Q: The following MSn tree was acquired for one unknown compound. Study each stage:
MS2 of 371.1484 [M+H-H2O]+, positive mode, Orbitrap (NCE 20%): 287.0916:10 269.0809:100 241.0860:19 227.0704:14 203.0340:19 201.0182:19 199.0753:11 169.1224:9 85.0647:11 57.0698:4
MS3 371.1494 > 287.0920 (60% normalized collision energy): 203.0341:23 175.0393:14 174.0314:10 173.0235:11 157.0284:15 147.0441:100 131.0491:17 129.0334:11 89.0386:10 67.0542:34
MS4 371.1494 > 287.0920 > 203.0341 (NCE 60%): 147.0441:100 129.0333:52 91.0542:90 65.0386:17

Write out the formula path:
C21H23O6+ -(C5H8O)-> C16H15O5+ -(C5H8O)-> C11H7O4+
Formula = C21H24O7
Class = Coumarins and derivatives / Furanocoumarins
Smiles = CC(C)CC(=O)OC(COc1c2occc2cc2ccc(=O)oc12)C(C)(C)O
Name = Heraclenol 2'-O-isovalerate
